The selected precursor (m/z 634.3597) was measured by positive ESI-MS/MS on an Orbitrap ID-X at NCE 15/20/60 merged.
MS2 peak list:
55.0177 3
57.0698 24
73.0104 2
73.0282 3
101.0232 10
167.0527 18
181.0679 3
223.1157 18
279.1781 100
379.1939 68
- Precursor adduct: [M+NH4]+
- Ion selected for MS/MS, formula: C35H56NO5S2+
- Annotate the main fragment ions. 379.1939 C21H31O4S+; 279.1781 C17H27OS+; 223.1157 C13H19OS+; 101.0232 C4H5O3+; 57.0698 C4H9+
- What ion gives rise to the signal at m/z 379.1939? C21H31O4S+
- Fragment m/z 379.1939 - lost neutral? C14H25NOS
- So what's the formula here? C35H52O5S2
- Compound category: Benzenoids > Phenol esters
- What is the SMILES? CC(C)(Sc1cc(C(C)(C)C)c(O)c(C(C)(C)C)c1)Sc1cc(C(C)(C)C)c(OC(=O)CCC(=O)O)c(C(C)(C)C)c1
- Name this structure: Succinobucol
